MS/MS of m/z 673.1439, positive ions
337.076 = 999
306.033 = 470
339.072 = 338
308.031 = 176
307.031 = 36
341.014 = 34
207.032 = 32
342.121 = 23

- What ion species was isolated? [2M+H]+
- Which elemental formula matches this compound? C16H14ClFN2O3
- Which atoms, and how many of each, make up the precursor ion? C32H29Cl2F2N4O6+
- Structural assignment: CNC(=O)c1cc(NC(=O)Cc2ccc(O)cc2Cl)ccc1F
- Instrument: Bruker timsTOF Pro 2
- Collision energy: 20/40/60 eV combined
- CCS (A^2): 241.7
